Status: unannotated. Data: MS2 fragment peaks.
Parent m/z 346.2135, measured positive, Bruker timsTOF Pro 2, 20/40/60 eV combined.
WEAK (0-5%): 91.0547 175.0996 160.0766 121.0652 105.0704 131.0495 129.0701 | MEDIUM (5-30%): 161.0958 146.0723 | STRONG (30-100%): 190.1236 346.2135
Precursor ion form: [M+H]+
So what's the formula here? C19H27N3O3
Moieties: amide, methoxy, tertiary amine, benzene ring, piperidine
Resolved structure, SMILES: COc1cccc2c1CCN(CC(=O)N1CCCC(C(N)=O)C1)CC2
